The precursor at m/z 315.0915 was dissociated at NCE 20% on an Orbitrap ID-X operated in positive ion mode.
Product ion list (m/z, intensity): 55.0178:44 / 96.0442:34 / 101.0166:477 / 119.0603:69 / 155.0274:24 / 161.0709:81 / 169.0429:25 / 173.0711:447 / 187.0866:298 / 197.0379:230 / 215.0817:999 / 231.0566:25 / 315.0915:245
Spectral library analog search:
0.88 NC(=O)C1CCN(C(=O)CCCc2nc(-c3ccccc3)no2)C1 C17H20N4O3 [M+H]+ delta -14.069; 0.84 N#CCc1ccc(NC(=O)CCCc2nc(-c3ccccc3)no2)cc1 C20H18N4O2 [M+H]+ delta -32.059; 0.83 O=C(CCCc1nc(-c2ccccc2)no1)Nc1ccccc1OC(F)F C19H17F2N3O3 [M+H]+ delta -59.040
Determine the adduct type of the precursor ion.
[M+H]+
Which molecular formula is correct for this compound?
C15H14N4O2S
Precursor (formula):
C15H15N4O2S+
Major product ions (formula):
215.0817 C12H11N2O2+, 173.0711 C10H9N2O+, 101.0166 C3H5N2S+
Predicted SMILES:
O=C(CCCc1nc(-c2ccccc2)no1)Nc1nccs1
Q: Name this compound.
4-(3-phenyl-1,2,4-oxadiazol-5-yl)-N-(1,3-thiazol-2-yl)butanamide
